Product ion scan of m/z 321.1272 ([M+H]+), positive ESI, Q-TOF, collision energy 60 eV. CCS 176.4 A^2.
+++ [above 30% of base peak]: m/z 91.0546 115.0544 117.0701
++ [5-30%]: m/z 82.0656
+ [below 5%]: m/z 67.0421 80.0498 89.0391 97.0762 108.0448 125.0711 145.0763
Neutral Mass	320.1195
Precursor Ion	C16H21N2O3S+
Fragments	117.0701 C9H9+, 115.0544 C9H7+, 91.0546 C7H7+, 82.0656 C5H8N+
Diagnostic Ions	91.0546 = benzyl/tropylium
Formula	C16H20N2O3S
Rdbe	8
Groups	sulfonamide, benzene ring
Smiles	Cc1noc(C)c1CCNS(=O)(=O)c1ccc2c(c1)CCC2
